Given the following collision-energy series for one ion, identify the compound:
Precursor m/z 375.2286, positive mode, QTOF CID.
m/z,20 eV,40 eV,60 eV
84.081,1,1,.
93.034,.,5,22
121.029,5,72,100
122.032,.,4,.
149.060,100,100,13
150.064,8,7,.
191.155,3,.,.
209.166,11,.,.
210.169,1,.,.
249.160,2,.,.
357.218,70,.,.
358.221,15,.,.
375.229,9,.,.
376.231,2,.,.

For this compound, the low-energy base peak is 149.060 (C9H9O2+) and the high-energy base peak is 121.029 (C7H5O2+).
Adduct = [M+H]+
Fragments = 357.218 C21H29N2O3+; 209.166 C12H21N2O+; 149.060 C9H9O2+; 121.029 C7H5O2+; 93.034 C6H5O+
Formula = C21H30N2O4
Smiles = c1cc(C(=O)N2CCC(NC(=O)CC3(O)CCCC3)CC2)ccc1OCC
Name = N-[1-(4-ethoxybenzoyl)piperidin-4-yl]-2-(1-hydroxycyclopentyl)acetamide
